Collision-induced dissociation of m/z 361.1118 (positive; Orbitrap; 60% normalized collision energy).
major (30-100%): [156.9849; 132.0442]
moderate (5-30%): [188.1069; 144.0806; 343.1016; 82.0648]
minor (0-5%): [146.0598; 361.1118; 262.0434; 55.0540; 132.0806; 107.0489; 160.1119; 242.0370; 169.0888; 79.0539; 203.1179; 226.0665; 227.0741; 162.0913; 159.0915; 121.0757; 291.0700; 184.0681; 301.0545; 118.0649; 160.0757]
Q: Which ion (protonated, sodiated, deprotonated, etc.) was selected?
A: [M+H]+
Q: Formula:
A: C19H18ClFN2O2
Q: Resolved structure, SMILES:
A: Cc1cc(NC(=O)c2c(F)cccc2Cl)ccc1N1CCCCC1=O
Q: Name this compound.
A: 2-chloro-6-fluoro-N-[3-methyl-4-(2-oxopiperidin-1-yl)phenyl]benzamide
